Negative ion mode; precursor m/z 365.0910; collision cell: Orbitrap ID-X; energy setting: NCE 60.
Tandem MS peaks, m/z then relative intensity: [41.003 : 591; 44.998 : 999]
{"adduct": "[M+HCOO]-", "formula": "C16H17ClN2O3", "fragments": "41.003 C2HO-", "smiles": "CC1(NC(=O)c2cc(-c3cccc(Cl)c3)no2)CCOCC1"}
